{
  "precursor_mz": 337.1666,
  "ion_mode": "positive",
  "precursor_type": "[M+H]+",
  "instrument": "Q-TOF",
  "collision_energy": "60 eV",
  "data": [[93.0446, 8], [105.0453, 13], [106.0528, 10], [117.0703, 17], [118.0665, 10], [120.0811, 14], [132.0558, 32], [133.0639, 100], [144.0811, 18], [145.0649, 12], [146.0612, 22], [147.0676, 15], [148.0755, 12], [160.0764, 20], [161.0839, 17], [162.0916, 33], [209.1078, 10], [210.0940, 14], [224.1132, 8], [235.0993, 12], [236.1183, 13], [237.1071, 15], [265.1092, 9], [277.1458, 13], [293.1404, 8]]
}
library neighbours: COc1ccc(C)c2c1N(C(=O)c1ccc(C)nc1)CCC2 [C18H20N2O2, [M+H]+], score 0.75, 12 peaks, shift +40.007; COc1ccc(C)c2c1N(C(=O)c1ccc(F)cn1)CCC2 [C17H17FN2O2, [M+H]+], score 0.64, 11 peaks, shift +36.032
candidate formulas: C19H20N4O2 (+2.1 ppm), C11H21F5N4O2 (+2.5 ppm), C13H25ClN4O4 (+8.6 ppm), C12H25N4O5P (+9.1 ppm); 44 CHNOPSFCl formulas within 10 ppm
formula: C19H20N4O2
smiles: COc1ccc(C)c2c1N(C(=O)c1ccc3nnc(C)n3c1)CCC2
